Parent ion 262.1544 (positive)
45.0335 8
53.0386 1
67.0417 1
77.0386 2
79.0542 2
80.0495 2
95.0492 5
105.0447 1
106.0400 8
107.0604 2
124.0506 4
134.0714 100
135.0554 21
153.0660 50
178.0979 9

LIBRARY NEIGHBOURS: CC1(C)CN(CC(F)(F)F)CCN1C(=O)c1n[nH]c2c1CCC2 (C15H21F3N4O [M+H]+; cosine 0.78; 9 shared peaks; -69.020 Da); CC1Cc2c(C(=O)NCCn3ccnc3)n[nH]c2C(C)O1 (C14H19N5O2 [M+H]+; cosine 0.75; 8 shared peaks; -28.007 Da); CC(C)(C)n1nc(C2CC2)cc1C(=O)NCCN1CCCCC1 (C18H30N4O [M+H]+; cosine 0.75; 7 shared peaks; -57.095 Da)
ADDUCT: [M+H]+
CANDIDATE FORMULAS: C9H20ClN7 (+1.0 ppm), C14H19N3O2 (-2.3 ppm), C9H19F4N3O (+2.7 ppm), C7H16FN9O (+3.6 ppm), C7H19N9S (-4.9 ppm)
FORMULA: C14H19N3O2
SMILES: O=C(c1n[nH]c2c1CCC2)N1CCOCC1C1CC1
INSTRUMENT: Orbitrap ID-X
COLLISION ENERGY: NCE 60%
